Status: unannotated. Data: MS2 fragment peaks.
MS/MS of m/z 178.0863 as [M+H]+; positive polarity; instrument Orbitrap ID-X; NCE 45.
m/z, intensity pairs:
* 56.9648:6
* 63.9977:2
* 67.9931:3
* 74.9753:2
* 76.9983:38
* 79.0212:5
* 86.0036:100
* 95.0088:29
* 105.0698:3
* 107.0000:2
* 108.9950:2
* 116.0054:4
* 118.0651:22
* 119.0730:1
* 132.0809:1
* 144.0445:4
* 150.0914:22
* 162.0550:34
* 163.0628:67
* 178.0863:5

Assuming [M+H]+, what neutral mass results? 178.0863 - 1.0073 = 177.0790 Da.
Formula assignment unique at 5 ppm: C10H11NO2 (err +0.3 ppm, RDBE 6).
Working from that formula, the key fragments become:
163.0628 C9H9NO2+, loss of a methyl radical (CH3)
162.0550 C9H8NO2+, loss of CH4
150.0914 C9H12NO+, loss of carbon monoxide (CO)
144.0445 C9H6NO+, loss of CH6O
118.0651 C8H8N+, loss of C2H4O2
Annotation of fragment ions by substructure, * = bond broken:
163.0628 *N1CCc2ccc(C(=O)O)cc21
162.0550 *N1CCc2ccc(C(=O)O)cc21
144.0445 *C(=O)c1ccc2c(c1)N(*)CC2
118.0651 *c1ccc2c(c1)N(*)CC2
Annotation: CN1CCc2ccc(C(=O)O)cc21, C10H11NO2
